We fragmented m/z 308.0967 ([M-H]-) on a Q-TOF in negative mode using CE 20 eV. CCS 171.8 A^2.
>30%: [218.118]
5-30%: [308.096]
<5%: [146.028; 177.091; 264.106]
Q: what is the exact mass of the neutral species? 309.1035. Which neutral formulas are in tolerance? C15H19NO4S (+1.6 ppm), C8H14ClF2N9 (+3.6 ppm), C12H18ClF2N3O2 (-5.1 ppm); 42 CHNOPSFCl formulas within 10 ppm. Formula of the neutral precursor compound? C15H19NO4S. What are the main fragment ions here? 264.106 C14H18NO2S-; 218.118 C13H16NO2-. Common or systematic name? 3-[3-(3-methoxyphenyl)propanamido]thiolane-3-carboxylic acid. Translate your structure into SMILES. COc1cccc(CCC(=O)NC2(C(=O)O)CCSC2)c1.
